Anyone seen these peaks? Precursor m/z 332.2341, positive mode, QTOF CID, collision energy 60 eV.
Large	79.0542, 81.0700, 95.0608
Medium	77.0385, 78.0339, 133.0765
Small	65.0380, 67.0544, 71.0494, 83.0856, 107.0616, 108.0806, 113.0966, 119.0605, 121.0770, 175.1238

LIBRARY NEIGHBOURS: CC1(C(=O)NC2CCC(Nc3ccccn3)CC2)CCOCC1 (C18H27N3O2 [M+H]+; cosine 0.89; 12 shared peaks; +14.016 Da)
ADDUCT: [M+H]+
FORMULA: C19H29N3O2
FRAGMENTS: 95.0608 C5H7N2+; 81.0700 C6H9+; 79.0542 C6H7+; 78.0339 C5H4N+; 77.0385 C6H5+
SMILES: C1CC(NC(=O)C2(COC)CCCC2)CCC1Nc1ccccn1
